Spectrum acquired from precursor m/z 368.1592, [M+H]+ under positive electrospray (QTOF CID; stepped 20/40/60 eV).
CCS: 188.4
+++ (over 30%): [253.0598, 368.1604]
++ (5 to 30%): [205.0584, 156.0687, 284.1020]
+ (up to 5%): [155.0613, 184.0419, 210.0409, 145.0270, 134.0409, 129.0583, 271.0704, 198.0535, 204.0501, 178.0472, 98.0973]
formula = C18H20F3N3O2
fragments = 284.1020 C13H13F3N3O+; 253.0598 C12H8F3N2O+; 156.0687 C10H8N2+
smiles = Cc1cc(C(=O)N(C)CC2CCCO2)nn1-c1cccc(C(F)(F)F)c1
